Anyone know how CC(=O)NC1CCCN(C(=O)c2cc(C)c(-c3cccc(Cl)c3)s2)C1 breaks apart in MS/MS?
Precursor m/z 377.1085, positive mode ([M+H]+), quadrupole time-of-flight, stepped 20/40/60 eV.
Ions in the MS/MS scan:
84.0815 [4] = C5H10N+, 128.0631 [4], 163.0319 [29], 169.0983 [8] = C8H13N2O2+, 171.0272 [4] = C11H7S+, 172.0342 [3] = C11H8S+, 234.9988 [100] = C12H8ClOS+, 335.0979 [3] = C17H20ClN2OS+, 377.1096 [13] = C19H22ClN2O2S+
Collision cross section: 194.6
